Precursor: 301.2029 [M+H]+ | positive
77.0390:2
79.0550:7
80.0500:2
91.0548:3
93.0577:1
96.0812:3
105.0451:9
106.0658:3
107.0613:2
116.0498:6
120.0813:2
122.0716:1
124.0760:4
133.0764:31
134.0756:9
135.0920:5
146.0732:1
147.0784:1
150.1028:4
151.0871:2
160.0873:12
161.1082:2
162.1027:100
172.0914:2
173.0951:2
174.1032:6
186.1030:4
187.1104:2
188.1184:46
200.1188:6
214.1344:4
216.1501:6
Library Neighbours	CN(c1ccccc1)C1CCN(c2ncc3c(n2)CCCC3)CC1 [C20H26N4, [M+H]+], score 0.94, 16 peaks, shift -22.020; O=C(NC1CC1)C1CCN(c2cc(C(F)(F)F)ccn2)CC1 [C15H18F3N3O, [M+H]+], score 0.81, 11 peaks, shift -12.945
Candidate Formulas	C9H26ClFN8 (+1.1 ppm), C17H24N4O (+2.0 ppm), C16H29ClN2O (-4.1 ppm), C10H21FN10 (+7.2 ppm); 11 CHNOPSFCl formulas within 10 ppm
Formula	C17H24N4O
Fragments	216.1501 C13H18N3+; 188.1184 C11H14N3+; 162.1027 C9H12N3+; 160.0873 C9H10N3+; 133.0764 C8H9N2+; 116.0498 C8H6N+; 105.0451 C6H5N2+; 79.0550 C6H7+
Smiles	O=C1CCCN1C1CCN(c2ncc3c(n2)CCCC3)CC1
Name	1-[1-(5,6,7,8-tetrahydroquinazolin-2-yl)piperidin-4-yl]pyrrolidin-2-one
Instrument	Bruker timsTOF Pro 2
Collision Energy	60 eV
Ccs	172.1
